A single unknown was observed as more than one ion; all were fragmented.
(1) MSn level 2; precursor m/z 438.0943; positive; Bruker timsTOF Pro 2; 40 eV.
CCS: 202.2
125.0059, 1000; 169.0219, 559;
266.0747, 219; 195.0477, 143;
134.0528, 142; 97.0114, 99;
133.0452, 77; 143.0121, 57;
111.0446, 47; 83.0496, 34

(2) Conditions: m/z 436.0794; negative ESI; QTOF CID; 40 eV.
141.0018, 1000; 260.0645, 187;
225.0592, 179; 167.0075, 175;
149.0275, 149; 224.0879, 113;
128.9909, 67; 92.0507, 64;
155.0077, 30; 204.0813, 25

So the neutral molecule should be 437.0870 from 438.0943 as [M+H]+; 437.0867 from 436.0794 as [M-H]-.
Question: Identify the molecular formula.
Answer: C21H21ClFNO4S
Question: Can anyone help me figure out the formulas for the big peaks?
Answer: from the [M+H]+ precursor, 266.0747 C14H14ClFNO+; 195.0477 C10H11O2S+; 169.0219 C9H7ClF+; 134.0528 C9H7F+; 125.0059 C6H5OS+
Question: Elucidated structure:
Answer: O=C(NC1CC1c1ccc(Cl)c(F)c1)C1(S(=O)(=O)c2ccccc2)CCOCC1
Question: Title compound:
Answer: 4-(benzenesulfonyl)-N-[(1R,2S)-2-(4-chloro-3-fluorophenyl)cyclopropyl]oxane-4-carboxamide
